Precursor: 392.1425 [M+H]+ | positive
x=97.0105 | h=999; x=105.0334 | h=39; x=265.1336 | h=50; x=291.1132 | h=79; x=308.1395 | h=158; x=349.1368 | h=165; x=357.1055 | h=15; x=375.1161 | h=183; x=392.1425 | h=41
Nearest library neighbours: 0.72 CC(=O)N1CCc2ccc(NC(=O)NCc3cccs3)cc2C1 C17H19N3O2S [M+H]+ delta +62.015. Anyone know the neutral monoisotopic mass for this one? 391.1354. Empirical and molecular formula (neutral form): C22H21N3O2S. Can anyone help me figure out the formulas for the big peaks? 375.1161 C22H19N2O2S+, 308.1395 C18H18N3O2+, 291.1132 C18H15N2O2+, 105.0334 C7H5O+, 97.0105 C5H5S+. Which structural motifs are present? amide; urea; benzene ring; thiophene. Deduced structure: O=C(NCc1cccs1)Nc1ccc2c(c1)N(C(=O)c1ccccc1)CCC2. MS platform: Orbitrap ID-X. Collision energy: 20% (normalized).
